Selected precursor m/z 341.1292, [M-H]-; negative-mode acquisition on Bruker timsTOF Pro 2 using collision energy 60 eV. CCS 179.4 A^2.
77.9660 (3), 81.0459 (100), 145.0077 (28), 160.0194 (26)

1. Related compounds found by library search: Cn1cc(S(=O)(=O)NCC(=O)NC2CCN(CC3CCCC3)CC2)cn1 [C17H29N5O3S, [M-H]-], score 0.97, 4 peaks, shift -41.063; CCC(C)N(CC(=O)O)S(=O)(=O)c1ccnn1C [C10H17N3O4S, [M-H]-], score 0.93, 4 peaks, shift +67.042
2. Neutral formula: C14H22N4O4S
3. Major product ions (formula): 145.0077 C4H5N2O2S-, 81.0459 C4H5N2-, 77.9660 NO2S-
4. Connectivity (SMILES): Cn1cnc(S(=O)(=O)NCC(=O)N2CCOCC2CC2CC2)c1
5. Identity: N-{2-[3-(cyclopropylmethyl)morpholin-4-yl]-2-oxoethyl}-1-methyl-1H-imidazole-4-sulfonamide
